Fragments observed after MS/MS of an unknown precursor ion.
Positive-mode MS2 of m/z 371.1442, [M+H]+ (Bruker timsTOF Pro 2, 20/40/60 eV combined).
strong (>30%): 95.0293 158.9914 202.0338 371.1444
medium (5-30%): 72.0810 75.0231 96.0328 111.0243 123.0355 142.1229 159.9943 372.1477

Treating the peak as [M+H]+ leaves a neutral of 371.1442 - 1.0073 = 370.1369 Da.
Formula: C17H23FN2O4S, +1.8 ppm, RDBE 7 (one of 105 candidates at 10 ppm).
How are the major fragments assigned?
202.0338 C8H9FNO2S+, loss of C9H15NO2
158.9914 C6H4FO2S+, loss of C11H20N2O2
142.1229 C8H16NO+, loss of C9H8FNO3S
95.0293 C6H4F+, loss of C11H20N2O4S
75.0231 C6H3+, loss of C11H21FN2O4S
72.0810 C4H10N+, loss of C13H14FNO4S
Matched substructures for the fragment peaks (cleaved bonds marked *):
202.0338 *C(C)NS(=O)(=O)c1ccccc1F
158.9914 *S(=O)(=O)c1ccccc1F
142.1229 *N(CC1CCOC1)C1CC1
95.0293 *c1ccccc1F
Structure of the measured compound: (2S)-N-cyclopropyl-2-(2-fluorobenzenesulfonamido)-N-[(oxolan-3-yl)methyl]propanamide, C17H23FN2O4S, CC(NS(=O)(=O)c1ccccc1F)C(=O)N(CC1CCOC1)C1CC1.
